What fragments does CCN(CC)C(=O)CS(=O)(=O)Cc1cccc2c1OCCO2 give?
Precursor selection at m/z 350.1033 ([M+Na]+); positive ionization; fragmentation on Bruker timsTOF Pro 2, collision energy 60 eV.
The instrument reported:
# S, >30%
77.0386 [C6H5+], 105.0336 [C7H5O+], 149.0604 [C9H9O2+]
# M, 5-30%
91.0542 [C7H7+], 93.0342 [C6H5O+], 93.0705 [C7H9+], 103.0540 [C8H7+], 107.0486 [C7H7O+], 121.0651 [C8H9O+], 123.0443 [C7H7O2+], 131.0499
# W, <5%
78.0473 [C6H6+], 131.0455 [C7H8NaO+], 134.0324, 134.0364 [C8H6O2+]
